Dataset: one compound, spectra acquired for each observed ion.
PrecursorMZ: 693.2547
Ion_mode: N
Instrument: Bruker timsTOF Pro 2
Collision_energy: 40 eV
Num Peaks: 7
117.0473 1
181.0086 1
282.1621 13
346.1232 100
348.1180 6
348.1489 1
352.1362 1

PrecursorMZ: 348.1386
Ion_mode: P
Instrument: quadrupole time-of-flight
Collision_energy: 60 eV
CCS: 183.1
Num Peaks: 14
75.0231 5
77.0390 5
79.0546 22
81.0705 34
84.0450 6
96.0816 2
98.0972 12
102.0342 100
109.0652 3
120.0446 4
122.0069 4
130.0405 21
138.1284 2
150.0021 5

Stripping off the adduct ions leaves 347.1310 from 693.2547 as [2M-H]-; 347.1313 from 348.1386 as [M+H]+.
- State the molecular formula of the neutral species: C17H21N3O3S
- Key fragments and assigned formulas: from the [M+H]+ precursor, 102.0342 C7H4N+; 98.0972 C6H12N+; 84.0450 C4H6NO+; 81.0705 C6H9+; 79.0546 C6H7+
- Structure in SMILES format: C=CCNC(=O)C1(NS(=O)(=O)c2ccc(C#N)cc2)CCCCC1
